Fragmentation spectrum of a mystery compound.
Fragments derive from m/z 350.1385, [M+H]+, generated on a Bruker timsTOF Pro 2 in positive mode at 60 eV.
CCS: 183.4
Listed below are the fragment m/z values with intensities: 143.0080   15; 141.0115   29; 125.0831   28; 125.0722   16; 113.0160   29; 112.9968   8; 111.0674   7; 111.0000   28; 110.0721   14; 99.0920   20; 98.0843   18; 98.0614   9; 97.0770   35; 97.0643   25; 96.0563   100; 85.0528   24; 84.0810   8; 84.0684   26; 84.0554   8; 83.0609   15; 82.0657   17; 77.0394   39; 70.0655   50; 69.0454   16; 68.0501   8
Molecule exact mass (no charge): 349.1306
Which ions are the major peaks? 113.0160 C6H6Cl+; 97.0770 C5H9N2+; 96.0563 C4H6N3+; 77.0394 C6H5+; 70.0655 C4H8N+
Anything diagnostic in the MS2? 77.0394 = phenyl
Molecular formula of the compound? C16H20ClN5O2
Q: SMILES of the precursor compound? c1(C)nc(CN2CCN(C(=O)COc3ccccc3Cl)CC2)n[nH]1
